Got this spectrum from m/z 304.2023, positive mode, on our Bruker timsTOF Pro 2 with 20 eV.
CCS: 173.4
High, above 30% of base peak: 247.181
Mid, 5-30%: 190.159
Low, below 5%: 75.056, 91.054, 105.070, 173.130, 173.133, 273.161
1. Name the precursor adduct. [M+H]+
2. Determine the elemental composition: C17H25N3O2
3. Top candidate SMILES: CNC(=O)NCC(=O)NCC1(Cc2ccccc2)CCCC1
